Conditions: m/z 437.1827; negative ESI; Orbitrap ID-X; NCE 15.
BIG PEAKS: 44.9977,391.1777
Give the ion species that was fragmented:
[M+HCOO]-
Which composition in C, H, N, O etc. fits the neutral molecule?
C22H24N4O3
Which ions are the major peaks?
391.1777 C22H23N4O3-
Neutral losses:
CH2O2 (formic acid from the adduct) to 391.1777
Predicted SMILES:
CN(Cc1ccc(C(=O)NC2CC2)cc1)C(=O)c1cccc(N2CCNC2=O)c1
